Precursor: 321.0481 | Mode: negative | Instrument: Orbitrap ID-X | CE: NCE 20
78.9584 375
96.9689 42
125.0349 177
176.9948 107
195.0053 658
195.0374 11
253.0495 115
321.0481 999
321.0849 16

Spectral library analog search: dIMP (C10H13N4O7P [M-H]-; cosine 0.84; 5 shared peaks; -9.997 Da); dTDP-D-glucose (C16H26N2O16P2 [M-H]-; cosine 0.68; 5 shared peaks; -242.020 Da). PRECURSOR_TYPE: [M-H]-. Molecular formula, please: C10H15N2O8P. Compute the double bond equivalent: 5. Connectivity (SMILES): Cc1cn(C2CC(O)C(COP(=O)(O)O)O2)c(=O)[nH]c1=O. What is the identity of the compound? 5'-Thymidylic acid. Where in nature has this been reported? Homo sapiens, Escherichia coli.
